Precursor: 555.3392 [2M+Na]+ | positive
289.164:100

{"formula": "C13H22N4O2", "precursor_ion": "C26H44N8NaO4+", "fragments": "289.164 C13H22N4NaO2+", "rdbe": "5", "instrument": "Bruker timsTOF Pro 2", "collision_energy": "20/40/60 eV combined", "ccs": "230.7"}
